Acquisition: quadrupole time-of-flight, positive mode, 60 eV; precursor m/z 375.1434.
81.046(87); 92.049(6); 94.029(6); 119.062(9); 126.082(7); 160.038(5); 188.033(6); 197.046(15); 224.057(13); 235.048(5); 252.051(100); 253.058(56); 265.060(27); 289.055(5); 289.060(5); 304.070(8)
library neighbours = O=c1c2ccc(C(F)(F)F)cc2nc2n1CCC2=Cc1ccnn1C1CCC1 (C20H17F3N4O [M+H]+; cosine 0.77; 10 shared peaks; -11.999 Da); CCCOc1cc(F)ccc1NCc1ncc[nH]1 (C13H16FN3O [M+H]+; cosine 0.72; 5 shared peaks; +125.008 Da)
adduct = [M+H]+
formula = C19H17F3N4O
precursor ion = C19H18F3N4O+
smiles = C1CC(=Cc2ccnn2C(C)C)c2nc3cc(C(F)(F)F)ccc3c(=O)n21
